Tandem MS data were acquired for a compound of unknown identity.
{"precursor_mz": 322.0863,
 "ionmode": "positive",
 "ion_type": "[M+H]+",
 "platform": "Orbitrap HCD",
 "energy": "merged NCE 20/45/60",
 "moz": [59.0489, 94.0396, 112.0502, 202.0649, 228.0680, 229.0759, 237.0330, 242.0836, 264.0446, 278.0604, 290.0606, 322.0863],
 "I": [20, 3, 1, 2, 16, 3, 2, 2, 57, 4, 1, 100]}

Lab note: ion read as [M+H]+, so M = 322.0863 - 1.0073 = 321.0790 Da.
Formula: C14H13ClFN5O, -0.8 ppm, RDBE 10 (one of 40 candidates at 5 ppm).
Annotated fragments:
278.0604 C12H10ClFN5+, loss of C2H4O
264.0446 C11H8ClFN5+, loss of C3H6O
228.0680 C11H7FN5+, loss of C3H7ClO
59.0489 C3H7O+, loss of C11H7ClFN5
Fragment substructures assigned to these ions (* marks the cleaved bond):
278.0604 *Cn1cnc2c(Nc3ccc(Cl)c(F)c3)ncnc21
264.0446 *n1cnc2c(Nc3ccc(Cl)c(F)c3)ncnc21
228.0680 *c1ccc(Nc2ncnc3c2ncn3*)cc1F
59.0489 *CCOC
Identified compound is N-(4-chloro-3-fluorophenyl)-9-(2-methoxyethyl)-9H-purin-6-amine; C14H13ClFN5O; COCCn1cnc2c(Nc3ccc(Cl)c(F)c3)ncnc21
